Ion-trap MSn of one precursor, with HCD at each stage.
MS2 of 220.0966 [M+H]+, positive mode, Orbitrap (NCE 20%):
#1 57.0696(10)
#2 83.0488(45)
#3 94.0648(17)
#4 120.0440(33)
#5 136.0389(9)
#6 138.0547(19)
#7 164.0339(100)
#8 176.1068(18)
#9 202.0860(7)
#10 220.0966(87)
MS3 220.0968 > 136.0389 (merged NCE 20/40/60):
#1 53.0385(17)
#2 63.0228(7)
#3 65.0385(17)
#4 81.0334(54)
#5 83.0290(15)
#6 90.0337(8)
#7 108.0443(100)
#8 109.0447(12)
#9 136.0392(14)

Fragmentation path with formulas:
C12H14NO3+ -(C5H8O)-> C7H6NO2+
Formula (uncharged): C12H13NO3
Structure, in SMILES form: CC1CC1C(=O)Nc1ccc(C(=O)O)cc1
